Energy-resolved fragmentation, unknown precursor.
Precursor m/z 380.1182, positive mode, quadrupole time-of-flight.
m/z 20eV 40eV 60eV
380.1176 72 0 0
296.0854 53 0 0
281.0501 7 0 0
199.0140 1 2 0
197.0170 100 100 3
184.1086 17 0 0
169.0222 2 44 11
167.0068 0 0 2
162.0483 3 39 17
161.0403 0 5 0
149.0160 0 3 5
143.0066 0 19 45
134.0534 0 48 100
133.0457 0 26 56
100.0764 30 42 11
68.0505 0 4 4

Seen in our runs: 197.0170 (C10H7ClFO+) tops the low-energy scan, 134.0534 (C9H7F+) tops the high-energy scan.
adduct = [M+H]+
fragments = 296.0854 C15H16ClFNO2+, 197.0170 C10H7ClFO+, 184.1086 C8H14N3O2+, 169.0222 C9H7ClF+, 143.0066 C7H5ClF+, 134.0534 C9H7F+, 133.0457 C9H6F+, 100.0764 C5H10NO+
formula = C18H19ClFN3O3
smiles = COC1CC(c2nnc(C)o2)N(C(=O)C2CC2c2c(F)cccc2Cl)C1
